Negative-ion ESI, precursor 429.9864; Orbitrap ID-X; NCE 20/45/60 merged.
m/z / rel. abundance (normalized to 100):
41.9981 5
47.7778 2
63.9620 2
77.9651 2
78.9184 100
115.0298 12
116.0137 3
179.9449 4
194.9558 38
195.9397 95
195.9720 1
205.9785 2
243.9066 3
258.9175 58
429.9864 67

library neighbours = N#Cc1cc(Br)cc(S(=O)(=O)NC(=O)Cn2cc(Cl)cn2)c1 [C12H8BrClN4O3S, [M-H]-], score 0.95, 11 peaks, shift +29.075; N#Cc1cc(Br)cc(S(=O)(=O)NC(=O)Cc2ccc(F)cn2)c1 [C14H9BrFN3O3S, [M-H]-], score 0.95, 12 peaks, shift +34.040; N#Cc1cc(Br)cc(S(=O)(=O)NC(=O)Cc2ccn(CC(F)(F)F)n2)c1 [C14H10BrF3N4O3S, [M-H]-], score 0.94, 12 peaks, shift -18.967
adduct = [M-H]-
formula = C18H14BrN3O3S
fragments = 258.9175 C7H4BrN2O2S-; 179.9449 C7H3BrN-; 78.9184 Br-; 41.9981 CNO-
diagnostic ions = 78.9184 = bromide; 41.9981 = cyanate
smiles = c1(C)cccc2c(CC(=O)NS(=O)(=O)c3cc(Br)cc(C#N)c3)c[nH]c12
